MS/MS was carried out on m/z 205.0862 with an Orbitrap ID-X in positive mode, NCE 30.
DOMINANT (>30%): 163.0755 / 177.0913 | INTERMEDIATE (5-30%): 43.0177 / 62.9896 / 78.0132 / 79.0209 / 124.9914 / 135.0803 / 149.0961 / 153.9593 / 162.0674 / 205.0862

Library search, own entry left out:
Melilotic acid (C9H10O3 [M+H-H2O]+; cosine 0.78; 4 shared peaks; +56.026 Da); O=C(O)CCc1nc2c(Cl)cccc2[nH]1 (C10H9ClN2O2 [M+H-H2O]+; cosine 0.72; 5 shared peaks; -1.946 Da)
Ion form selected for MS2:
[M+H-H2O]+
Possible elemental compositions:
C12H14O4 (+1.3 ppm), C10H16F2OS (+2.2 ppm), C9H15FO5 (-3.9 ppm), C13H10N4 (-4.8 ppm)
Proposed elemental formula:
C12H14O4
In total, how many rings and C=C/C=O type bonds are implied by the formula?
6
Ontology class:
Azaphilones
What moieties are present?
ketone; alcohol
Translate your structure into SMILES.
CC1=CC2=C(C)C(=O)C(C)(O)C(O)C2=CO1
Identified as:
(7R,8R)-7,8-dihydroxy-3,5,7-trimethyl-8H-isochromen-6-one
